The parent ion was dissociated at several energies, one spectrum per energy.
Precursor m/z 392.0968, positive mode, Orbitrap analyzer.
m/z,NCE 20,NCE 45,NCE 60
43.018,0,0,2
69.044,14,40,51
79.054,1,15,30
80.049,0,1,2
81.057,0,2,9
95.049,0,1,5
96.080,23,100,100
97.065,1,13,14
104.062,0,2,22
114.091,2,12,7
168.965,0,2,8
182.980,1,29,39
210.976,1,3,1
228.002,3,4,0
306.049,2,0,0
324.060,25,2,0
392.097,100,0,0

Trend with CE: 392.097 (C18H23BrN3O2+) dominant early, 96.080 (C6H10N+) dominant late.
Adduct	[M+H]+
Formula	C18H22BrN3O2
Smiles	n1ccn(CC2CC(O)C(NC(=O)CCc3cccc(Br)c3)C2)c1
